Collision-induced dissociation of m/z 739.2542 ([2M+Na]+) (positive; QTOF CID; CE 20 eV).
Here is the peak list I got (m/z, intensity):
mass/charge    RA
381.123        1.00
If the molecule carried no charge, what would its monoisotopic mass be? 358.1329
Proposed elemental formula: C19H19FN2O4
Formula, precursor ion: C38H38F2N4NaO8+
Ring/double-bond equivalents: 11
